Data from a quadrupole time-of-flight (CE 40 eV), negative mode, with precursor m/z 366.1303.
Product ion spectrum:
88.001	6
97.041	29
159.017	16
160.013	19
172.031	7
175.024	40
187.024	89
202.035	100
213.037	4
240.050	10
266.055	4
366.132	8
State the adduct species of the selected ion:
[M-H]-
Molecular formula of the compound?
C15H16F3N7O
Please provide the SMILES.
CCn1ccnc1C1OCCC1Nc1ccc2nnc(C(F)(F)F)n2n1
